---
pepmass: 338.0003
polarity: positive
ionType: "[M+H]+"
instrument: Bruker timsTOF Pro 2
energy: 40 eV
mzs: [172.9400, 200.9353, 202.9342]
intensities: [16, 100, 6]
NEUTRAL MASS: 336.9925
FORMULA: C12H11BrF3NO2
PRECURSOR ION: C12H12BrF3NO2+
SMILES: O=C(c1cc(F)ccc1Br)N1CCC(O)(C(F)F)C1
